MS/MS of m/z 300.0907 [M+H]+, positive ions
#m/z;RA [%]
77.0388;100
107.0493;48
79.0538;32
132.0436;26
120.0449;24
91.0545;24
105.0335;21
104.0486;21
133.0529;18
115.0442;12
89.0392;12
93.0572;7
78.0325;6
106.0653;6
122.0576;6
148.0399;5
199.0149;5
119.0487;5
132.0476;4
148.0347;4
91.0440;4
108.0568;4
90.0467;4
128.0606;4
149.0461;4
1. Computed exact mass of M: 299.0827
2. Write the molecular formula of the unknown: C13H17NO5S
3. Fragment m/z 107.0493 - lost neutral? C6H11NO4S
4. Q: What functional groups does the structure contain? carboxylic acid, methoxy, sulfonamide, benzene ring
5. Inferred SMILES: C=CC(C)NS(=O)(=O)c1ccc(OC)c(CC(=O)O)c1
6. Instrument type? Bruker timsTOF Pro 2
7. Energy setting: 60 eV
8. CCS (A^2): 171.6
